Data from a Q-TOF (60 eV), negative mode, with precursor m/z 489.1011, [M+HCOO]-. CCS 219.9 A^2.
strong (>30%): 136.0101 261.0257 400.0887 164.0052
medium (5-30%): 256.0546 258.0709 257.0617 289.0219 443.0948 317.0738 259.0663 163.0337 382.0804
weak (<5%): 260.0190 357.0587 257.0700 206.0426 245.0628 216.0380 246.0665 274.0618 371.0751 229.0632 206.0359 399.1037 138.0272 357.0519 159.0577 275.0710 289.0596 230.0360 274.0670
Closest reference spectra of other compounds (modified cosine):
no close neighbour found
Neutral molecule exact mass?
444.1023
Which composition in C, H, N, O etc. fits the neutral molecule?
C21H21ClN4O3S
Main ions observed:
400.0887 C20H19ClN3O2S-; 261.0257 C13H10ClN2S-; 258.0709 C13H12N3OS-; 256.0546 C13H10N3OS-; 136.0101 C6H4N2S-
Tentative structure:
Cc1nn(Cc2ccc(Cl)cc2)c2sc(C(=O)N3CCC4(CC3)COC(=O)N4)cc12
